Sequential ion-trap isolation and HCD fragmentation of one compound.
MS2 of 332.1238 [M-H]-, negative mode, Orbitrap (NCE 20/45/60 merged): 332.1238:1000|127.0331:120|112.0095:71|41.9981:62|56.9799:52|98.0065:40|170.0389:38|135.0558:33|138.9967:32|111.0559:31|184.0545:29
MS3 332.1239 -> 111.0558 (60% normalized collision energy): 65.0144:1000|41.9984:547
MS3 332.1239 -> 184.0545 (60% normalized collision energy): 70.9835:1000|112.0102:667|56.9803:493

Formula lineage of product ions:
C17H19FN3OS- -(C10H9F)-> C7H10N3OS-
Elemental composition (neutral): C17H20FN3OS. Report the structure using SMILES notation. C1CC(Cc2ccc(F)cc2)CN1C(=O)c1c(C)nsc1NC.
